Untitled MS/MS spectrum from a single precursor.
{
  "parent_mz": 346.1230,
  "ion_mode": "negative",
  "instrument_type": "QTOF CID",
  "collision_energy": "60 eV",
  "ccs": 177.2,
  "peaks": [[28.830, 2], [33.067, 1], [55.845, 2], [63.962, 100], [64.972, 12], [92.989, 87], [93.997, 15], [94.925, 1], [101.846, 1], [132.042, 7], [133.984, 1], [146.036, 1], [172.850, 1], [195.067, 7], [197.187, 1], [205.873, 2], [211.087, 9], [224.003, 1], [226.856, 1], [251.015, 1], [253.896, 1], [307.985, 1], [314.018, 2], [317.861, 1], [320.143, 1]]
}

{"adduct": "[M-H]-", "neutral_mass": "347.1304", "fragments": "93.997 CH4NO2S-; 92.989 CH3NO2S-; 63.962 O2S-", "formula": "C17H21N3O3S", "rdbe": "9", "smiles": "S(=O)(=O)(Cc1cccc(CNC(=O)c2cccn2C2CC2)c1)NC"}
